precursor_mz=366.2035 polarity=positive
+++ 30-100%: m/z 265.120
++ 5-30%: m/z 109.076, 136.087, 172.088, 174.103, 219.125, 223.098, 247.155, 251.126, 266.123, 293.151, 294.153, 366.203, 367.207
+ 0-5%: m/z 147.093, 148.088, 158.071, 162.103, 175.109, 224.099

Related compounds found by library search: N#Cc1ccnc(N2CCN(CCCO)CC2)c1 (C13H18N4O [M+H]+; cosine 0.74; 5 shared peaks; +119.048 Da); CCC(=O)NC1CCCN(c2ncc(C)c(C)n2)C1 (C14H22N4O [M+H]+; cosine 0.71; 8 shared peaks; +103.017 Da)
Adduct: [M+H]+
Possible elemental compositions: C19H23N7O (-0.5 ppm), C17H33FNO2PS (+2.4 ppm), C18H36ClNS2 (-4.2 ppm), C19H28FN3OS (+6.9 ppm), C9H26F3N9OS (+8.0 ppm); 41 CHNOPSFCl formulas within 10 ppm
What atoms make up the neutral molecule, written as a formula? C19H23N7O
Assign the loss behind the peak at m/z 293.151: C3H7NO
Identify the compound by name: 4-[(3R)-3-[(2-cyanopyridin-4-yl)amino]pyrrolidin-1-yl]-N,N,5,6-tetramethylpyrimidine-2-carboxamide
Resolved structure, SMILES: Cc1nc(C(=O)N(C)C)nc(N2CCC(Nc3ccnc(C#N)c3)C2)c1C
Which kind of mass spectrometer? Bruker timsTOF Pro 2
CE: 40 eV
CCS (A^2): 191.7
